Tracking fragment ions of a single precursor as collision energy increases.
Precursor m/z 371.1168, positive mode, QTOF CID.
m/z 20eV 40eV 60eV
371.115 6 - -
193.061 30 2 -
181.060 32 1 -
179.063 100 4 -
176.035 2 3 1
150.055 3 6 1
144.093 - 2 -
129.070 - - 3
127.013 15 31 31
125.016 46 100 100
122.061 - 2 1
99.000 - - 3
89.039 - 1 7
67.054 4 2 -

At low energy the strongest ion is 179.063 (C11H12Cl+), but at high energy 125.016 (C7H6Cl+) outgrows it.
- Precursor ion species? [M+H]+
- Top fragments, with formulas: 193.061 C9H9N2O3+; 179.063 C11H12Cl+; 125.016 C7H6Cl+
- Provide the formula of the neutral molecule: C20H19ClN2O3
- Top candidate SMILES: O=C1COc2ccc(C(=O)NC(c3ccc(Cl)cc3)C3CCC3)cc2N1
